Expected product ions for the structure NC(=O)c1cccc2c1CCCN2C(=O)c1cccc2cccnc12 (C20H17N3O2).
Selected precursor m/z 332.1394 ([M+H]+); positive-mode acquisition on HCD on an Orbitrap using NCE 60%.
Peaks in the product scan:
abundant, > 30 %:
128.049	146.060	156.044	174.055
